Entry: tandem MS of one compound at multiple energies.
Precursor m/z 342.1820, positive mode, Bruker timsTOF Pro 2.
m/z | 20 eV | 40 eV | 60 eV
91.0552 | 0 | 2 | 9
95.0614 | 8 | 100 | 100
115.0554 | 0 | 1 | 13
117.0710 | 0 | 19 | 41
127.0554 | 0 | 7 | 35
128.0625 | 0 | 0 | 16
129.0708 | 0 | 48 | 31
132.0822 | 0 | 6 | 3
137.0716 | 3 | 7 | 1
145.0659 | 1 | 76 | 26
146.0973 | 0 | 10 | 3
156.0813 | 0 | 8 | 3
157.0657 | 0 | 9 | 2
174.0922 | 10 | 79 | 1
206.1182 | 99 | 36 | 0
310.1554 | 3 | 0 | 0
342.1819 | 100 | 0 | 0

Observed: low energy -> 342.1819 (C19H24N3O3+) base peak; high energy -> 95.0614 (C5H7N2+) base peak.
1. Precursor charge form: [M+H]+
2. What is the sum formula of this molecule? C19H23N3O3
3. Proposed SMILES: COC(=O)C1CN(C(=O)CCc2cnn(C)c2)CC1c1ccccc1
